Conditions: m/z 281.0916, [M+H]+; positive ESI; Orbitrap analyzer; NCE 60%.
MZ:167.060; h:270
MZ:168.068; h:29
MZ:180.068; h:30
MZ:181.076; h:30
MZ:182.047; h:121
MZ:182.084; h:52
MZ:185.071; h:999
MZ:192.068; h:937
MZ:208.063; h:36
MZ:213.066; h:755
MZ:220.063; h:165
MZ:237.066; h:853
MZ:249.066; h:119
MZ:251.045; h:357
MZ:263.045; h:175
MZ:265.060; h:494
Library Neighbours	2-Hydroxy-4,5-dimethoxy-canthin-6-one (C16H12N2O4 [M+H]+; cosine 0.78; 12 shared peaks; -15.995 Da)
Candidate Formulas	C8H16N4O5S (+0.7 ppm), C14H14F2N2S (-0.9 ppm), C16H12N2O3 (-1.7 ppm), C11H21ClN2S2 (+3.1 ppm), C9H9FN8O2 (+3.8 ppm); 19 CHNOPSFCl formulas within 5 ppm
Formula	C16H12N2O3
Rdbe	12
Class	Indolonaphthyridine alkaloids
Name	4,5-DIMETHOXYCANTHIN-6-ONE
Smiles	COc1c(OC)c2nccc3c4ccccc4n(c1=O)c23
Main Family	Simaroubaceae
